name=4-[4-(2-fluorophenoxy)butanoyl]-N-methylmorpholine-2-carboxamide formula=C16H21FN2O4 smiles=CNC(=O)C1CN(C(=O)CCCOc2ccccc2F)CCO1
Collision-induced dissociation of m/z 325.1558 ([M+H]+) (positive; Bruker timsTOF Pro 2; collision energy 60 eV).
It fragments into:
86.0599 | 100 C4H8NO+
125.0404 | 15 C7H6FO+
116.0708 | 12 C5H10NO2+
95.0290 | 12 C6H4F+
97.0449 | 10 C6H6F+
69.0334 | 8 C4H5O+
77.0385 | 8 C6H5+
70.0284 | 7 C3H4NO+
83.0292 | 6 C5H4F+
145.0972 | 6 C6H13N2O2+
112.0760 | 6 C6H10NO+
115.0543 | 4 C9H7+
84.0445 | 4 C4H6NO+
91.0540 | 3 C7H7+
72.0441 | 3 C3H6NO+
109.0451 | 3 C7H6F+
